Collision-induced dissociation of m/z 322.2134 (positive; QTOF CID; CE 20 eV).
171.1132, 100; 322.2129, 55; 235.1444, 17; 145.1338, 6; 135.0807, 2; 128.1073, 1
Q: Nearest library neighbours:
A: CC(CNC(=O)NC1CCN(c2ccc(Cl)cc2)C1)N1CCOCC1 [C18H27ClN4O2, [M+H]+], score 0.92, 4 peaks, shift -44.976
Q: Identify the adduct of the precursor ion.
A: [M+H]+
Q: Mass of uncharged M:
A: 321.2052
Q: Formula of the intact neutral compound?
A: C17H27N3O3
Q: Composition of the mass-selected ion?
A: C17H28N3O3+
Q: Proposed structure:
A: COCc1ccc(CNC(=O)NCCCN2CCOCC2)cc1
